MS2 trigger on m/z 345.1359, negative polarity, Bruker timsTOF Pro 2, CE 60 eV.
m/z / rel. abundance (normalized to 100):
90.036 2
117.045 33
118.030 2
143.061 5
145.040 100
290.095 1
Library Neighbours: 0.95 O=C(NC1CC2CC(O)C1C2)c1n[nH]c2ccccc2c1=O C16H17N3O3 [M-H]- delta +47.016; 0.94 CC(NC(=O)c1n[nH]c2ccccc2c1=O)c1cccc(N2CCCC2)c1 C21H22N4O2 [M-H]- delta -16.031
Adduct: [M-H]-
Candidate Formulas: C20H18N4O2 (+0.6 ppm), C15H21F3N4S (-2.1 ppm), C17H22ClF3N2 (+2.4 ppm), C19H23ClN2O2 (-4.7 ppm), C14H20F2N4O4 (-6.0 ppm); 72 CHNOPSFCl formulas within 10 ppm
Formula: C20H18N4O2
Smiles: O=C(Nc1cccc2c1CN(C1CC1)C2)c1n[nH]c2ccccc2c1=O
